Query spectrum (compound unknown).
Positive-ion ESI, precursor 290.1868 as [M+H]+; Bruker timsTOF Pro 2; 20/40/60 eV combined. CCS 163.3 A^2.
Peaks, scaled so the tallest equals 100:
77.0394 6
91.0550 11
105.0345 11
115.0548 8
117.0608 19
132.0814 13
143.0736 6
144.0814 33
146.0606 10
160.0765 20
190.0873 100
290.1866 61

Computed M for [M+H]+: 290.1868 - 1.0073 = 289.1795
For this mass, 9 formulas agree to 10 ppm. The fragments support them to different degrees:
C9H23N9S -0.7 ppm, 57%
C16H23N3O2 +1.7 ppm, 92%
C11H24ClN7 +4.7 ppm, 18%
C9H20FN9O +7.1 ppm, 32%
A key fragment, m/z 144.0814, matches C10H10N+ derived from C16H23N3O2 and has no counterpart in C9H23N9S.
Scoring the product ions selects C16H23N3O2 (mass error +1.7 ppm, RDBE 7).
Breaking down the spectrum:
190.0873 C11H12NO2+, loss of C5H12N2
160.0765 C10H10NO+, loss of C6H14N2O
146.0606 C9H8NO+, loss of C7H16N2O
144.0814 C10H10N+, loss of C6H14N2O2
143.0736 C10H9N+, loss of C6H15N2O2
132.0814 C9H10N+, loss of C7H14N2O2
115.0548 C9H7+, loss of C7H17N3O2
105.0345 C7H5O+, loss of C9H19N3O; benzoyl
77.0394 C6H5+, loss of C10H19N3O2; phenyl
Putative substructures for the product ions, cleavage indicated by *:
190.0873 *C(=O)c1ccccc1N1CCOCC1
160.0765 *c1ccccc1N1CCOCC1
105.0345 *C(=O)c1ccccc1*
77.0394 *c1ccccc1*
Formula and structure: C16H23N3O2; NC1CCCN(C(=O)c2ccccc2N2CCOCC2)C1
